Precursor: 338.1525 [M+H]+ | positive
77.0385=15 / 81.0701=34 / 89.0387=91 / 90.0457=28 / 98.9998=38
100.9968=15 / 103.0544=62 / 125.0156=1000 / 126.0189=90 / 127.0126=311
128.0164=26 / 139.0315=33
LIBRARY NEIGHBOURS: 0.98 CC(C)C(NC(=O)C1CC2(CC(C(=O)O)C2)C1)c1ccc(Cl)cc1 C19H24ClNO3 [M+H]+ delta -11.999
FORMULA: C18H24ClNO3
DIAGNOSTIC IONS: 125.0156 = chlorobenzyl
GROUPS: carboxylic acid, amide, benzene ring, aryl chloride
SMILES: CC(C)C(NC(=O)C1CCC(C(=O)O)CC1)c1ccc(Cl)cc1
INSTRUMENT: Bruker timsTOF Pro 2
COLLISION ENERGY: 60 eV
CCS: 187.0
